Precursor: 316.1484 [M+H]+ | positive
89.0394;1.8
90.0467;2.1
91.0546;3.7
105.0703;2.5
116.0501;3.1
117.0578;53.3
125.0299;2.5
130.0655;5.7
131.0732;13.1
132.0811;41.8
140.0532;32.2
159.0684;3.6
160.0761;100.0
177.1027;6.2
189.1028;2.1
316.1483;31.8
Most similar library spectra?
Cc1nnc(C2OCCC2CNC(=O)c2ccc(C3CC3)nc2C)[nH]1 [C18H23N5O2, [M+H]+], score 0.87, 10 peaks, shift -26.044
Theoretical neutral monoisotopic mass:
315.1405
Formula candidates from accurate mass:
C12H24F2NO4P (+0.1 ppm), C14H22FN3O2S (-1.8 ppm), C17H21N3OS (+1.9 ppm), C9H17F4N7O (-6.2 ppm), C10H22FN3O7 (-9.7 ppm); 35 CHNOPSFCl formulas within 10 ppm
Formula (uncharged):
C17H21N3OS
What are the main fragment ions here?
160.0761 C10H10NO+, 140.0532 C7H10NS+, 132.0811 C9H10N+, 131.0732 C9H9N+, 117.0578 C8H7N+
Top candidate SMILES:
CCc1cnc(CCNC(=O)c2ccc(C)nc2C2CC2)s1
Instrument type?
Bruker timsTOF Pro 2
CE:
20/40/60 eV combined
CCS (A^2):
181.2
